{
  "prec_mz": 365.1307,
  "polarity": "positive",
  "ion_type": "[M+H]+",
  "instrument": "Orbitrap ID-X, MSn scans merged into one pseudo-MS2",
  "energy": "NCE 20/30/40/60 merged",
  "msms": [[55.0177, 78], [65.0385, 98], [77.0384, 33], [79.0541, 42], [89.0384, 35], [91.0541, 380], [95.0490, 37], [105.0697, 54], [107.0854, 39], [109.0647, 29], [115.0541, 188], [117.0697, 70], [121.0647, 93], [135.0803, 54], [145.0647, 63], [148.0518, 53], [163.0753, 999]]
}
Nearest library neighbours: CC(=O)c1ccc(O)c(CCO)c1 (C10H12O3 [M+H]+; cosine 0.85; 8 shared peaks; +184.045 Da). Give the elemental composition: C18H18F2N2O4. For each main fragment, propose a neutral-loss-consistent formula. 163.0753 C10H11O2+, 145.0647 C10H9O+, 135.0803 C9H11O+, 121.0647 C8H9O+, 117.0697 C9H9+, 115.0541 C9H7+, 105.0697 C8H9+, 91.0541 C7H7+. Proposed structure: CCc1c(C(=O)NNC(=O)C(O)c2cc(F)cc(F)c2)ccc(O)c1C.
